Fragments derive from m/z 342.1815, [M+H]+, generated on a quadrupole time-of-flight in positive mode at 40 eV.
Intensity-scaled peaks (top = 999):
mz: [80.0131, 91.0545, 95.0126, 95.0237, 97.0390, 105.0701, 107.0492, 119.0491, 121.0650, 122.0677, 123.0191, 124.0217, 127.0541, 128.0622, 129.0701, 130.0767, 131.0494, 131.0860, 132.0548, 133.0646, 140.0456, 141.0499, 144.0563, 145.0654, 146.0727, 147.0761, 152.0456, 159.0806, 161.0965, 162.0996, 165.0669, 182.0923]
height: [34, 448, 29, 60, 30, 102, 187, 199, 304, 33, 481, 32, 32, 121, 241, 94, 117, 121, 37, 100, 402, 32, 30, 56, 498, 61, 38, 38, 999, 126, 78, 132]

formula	C19H23N3O3
smiles	CCCn1nc(C(=O)NC(c2ccc(OC)cc2)C2CC2)ccc1=O
